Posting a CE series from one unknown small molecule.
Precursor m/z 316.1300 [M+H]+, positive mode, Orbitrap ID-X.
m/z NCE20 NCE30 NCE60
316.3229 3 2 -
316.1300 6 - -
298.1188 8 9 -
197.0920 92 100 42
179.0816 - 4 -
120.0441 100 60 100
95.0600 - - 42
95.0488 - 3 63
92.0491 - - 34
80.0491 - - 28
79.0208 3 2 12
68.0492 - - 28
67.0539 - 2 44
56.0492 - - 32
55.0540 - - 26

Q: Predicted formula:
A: C16H17N3O4
Q: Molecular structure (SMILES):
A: CCc1n[nH]c(=O)c(C(=O)Nc2ccc(C(=O)O)cc2)c1CC
